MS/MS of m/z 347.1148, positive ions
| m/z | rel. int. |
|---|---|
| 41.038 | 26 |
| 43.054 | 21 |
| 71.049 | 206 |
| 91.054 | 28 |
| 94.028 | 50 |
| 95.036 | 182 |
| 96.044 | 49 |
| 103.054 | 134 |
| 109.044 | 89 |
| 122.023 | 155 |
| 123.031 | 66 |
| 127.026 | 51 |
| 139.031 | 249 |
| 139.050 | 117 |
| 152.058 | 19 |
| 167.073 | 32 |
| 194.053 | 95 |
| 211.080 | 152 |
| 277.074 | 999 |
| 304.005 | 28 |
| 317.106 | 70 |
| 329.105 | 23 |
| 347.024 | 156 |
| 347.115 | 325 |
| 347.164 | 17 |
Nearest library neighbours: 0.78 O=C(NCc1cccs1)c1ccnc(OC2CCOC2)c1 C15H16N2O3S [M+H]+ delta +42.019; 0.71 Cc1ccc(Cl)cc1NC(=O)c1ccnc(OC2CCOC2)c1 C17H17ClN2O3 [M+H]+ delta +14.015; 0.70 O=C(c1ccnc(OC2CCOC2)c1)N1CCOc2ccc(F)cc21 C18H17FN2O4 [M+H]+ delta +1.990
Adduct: [M+H]+
What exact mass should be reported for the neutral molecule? 346.1084
What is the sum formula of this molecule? C18H19ClN2O3
Signature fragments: 91.054 = benzyl/tropylium
RDBE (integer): 10
What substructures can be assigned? amide; benzene ring; pyridine; aryl chloride
Please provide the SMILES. O=C(NCCc1ccc(Cl)cc1)c1ccnc(OC2CCOC2)c1
Identify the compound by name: N-[2-(4-chlorophenyl)ethyl]-2-(oxolan-3-yloxy)pyridine-4-carboxamide
Instrument: Orbitrap ID-X
Energy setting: merged NCE 20/30/45/60
